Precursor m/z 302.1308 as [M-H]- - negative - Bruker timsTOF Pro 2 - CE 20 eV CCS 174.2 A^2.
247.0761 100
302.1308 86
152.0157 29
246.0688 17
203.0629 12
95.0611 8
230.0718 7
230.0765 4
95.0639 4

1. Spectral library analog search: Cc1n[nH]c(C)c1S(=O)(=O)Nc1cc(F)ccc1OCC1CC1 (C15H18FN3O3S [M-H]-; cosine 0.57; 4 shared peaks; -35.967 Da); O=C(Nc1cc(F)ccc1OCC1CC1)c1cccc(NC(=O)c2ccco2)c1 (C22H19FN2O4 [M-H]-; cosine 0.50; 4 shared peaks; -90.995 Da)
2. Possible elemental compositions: C16H18FN3O2 (-0.8 ppm), C8H20ClF2N7O (-1.7 ppm), C19H17N3O (+3.0 ppm), C10H24Cl2FN5 (-4.0 ppm), C15H23ClFNO2 (-6.8 ppm); 28 CHNOPSFCl formulas within 10 ppm
3. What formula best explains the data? C16H18FN3O2
4. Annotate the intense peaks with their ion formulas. 247.0761 C12H10FN3O2-; 246.0688 C12H9FN3O2-; 203.0629 C11H8FN2O-; 152.0157 C7H3FNO2-; 95.0611 C5H7N2-
5. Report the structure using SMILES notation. CCn1cc(C(=O)Nc2ccc(F)cc2OCC2CC2)cn1
